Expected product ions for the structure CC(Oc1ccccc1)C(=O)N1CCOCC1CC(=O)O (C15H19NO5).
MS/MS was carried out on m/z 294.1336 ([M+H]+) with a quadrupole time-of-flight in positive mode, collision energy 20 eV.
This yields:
strong (>30%): 234.1127 146.0817 121.0651
medium (5-30%): 294.1341 276.1231 192.1023 182.0814 172.0971 140.0710 86.0605
weak (<5%): 200.0923 93.0705 77.0392
CCS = 164.8
